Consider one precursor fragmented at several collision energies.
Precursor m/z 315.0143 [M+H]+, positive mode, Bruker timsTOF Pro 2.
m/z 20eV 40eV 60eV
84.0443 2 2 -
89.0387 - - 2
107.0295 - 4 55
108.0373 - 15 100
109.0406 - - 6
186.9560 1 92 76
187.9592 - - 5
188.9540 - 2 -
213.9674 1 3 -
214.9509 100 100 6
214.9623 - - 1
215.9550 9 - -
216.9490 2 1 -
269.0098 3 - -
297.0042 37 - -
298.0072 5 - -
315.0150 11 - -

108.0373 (C7H5F+) becomes the base peak at high energy, while 214.9509 (C8H5BrFO+) holds that role at low energy.
Determine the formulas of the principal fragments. 297.0042 C12H11BrFN2O+; 214.9509 C8H5BrFO+; 186.9560 C7H5BrF+; 108.0373 C7H5F+; 107.0295 C7H4F+. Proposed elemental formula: C12H12BrFN2O2. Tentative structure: Cc1c(Br)cc(F)cc1C(=O)NC1CCNC1=O.
